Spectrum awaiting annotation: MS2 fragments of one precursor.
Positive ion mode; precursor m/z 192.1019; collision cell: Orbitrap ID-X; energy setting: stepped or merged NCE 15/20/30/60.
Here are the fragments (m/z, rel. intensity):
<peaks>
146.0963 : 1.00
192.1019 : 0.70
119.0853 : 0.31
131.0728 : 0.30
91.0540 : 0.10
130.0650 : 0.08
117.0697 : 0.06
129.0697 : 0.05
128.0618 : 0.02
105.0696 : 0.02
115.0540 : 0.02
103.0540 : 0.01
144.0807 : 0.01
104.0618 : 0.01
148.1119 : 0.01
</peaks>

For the [M+H]+ case the neutral comes to 192.1019 - 1.0073 = 191.0946 Da.
Searched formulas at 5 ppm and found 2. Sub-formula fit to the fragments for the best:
C11H13NO2 0.0 ppm, 100%
C6H14ClN5 +4.5 ppm, 0%
C6H14ClN5 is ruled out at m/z 146.0963, a fragment that C11H13NO2 explains as C10H12N+.
Going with C11H13NO2 here - most fragments fit it, 0.0 ppm off, RDBE 6.
Going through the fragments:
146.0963 C10H12N+, loss of formic acid (or H2O + CO) (CH2O2)
131.0728 C9H9N+, loss of C2H5O2
130.0650 C9H8N+, loss of C2H6O2
119.0853 C9H11+, loss of C2H3NO2
91.0540 C7H7+, loss of C4H7NO2; benzyl/tropylium
Verdict: Cc1cccc2c1CCNC2C(=O)O (formula C11H13NO2).
